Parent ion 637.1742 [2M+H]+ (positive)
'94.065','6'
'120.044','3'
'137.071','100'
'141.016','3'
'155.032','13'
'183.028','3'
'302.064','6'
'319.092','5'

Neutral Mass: 318.0838
Formula: C16H15FN2O2S
Groups: amide, thioether, benzene ring, aryl fluoride
Smiles: NC(=O)c1cccc(NC(=O)CCSc2ccc(F)cc2)c1
Name: 3-{3-[(4-fluorophenyl)sulfanyl]propanamido}benzamide
Instrument: Bruker timsTOF Pro 2
Collision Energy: 40 eV
Ccs: 241.1
